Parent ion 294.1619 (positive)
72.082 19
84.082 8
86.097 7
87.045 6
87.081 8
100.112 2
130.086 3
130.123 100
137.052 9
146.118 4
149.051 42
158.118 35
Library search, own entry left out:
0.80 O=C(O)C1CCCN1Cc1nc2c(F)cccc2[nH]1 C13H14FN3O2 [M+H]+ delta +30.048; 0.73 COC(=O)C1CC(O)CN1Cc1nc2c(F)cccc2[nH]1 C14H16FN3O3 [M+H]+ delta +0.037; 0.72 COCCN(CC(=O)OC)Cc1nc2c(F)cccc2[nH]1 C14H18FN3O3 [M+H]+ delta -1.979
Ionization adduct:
[M+H]+
Uncharged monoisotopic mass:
293.1540
Formula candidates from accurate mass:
C8H20FN9S (-0.1 ppm), C12H21F2N3O3 (-1.6 ppm), C15H20FN3O2 (+2.3 ppm), C14H25ClFNO2 (-4.0 ppm), C18H19N3O (+6.2 ppm); 14 CHNOPSFCl formulas within 10 ppm
Composition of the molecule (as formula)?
C15H20FN3O2
Can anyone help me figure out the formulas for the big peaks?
158.118 C8H16NO2+; 149.051 C8H6FN2+; 130.123 C7H16NO+
Structure, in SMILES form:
CCOC(=O)C(C)(C)N(C)Cc1nc2c(F)cccc2[nH]1
Instrument:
Bruker timsTOF Pro 2
Collision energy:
40 eV
Collision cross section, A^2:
169.4
